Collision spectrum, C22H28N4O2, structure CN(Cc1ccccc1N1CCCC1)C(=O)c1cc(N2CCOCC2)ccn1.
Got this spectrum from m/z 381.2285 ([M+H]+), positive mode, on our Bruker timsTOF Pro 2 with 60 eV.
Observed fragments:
91.054/31 (C7H7+);117.058/8 (C8H7N+);118.066/43 (C8H8N+);130.064/4 (C9H8N+);131.073/3 (C9H9N+);
145.089/4 (C10H11N+);158.097/14 (C11H12N+);160.113/100 (C11H14N+)
Ion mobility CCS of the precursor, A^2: 196.3
